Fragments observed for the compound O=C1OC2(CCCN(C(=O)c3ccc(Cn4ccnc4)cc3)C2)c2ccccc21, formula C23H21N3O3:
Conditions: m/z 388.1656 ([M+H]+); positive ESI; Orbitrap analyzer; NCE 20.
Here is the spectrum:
5-30% at m/z 320.1277 [C20H18NO3+]; 338.1382.
30-100% at m/z 388.1647 [C23H22N3O3+].
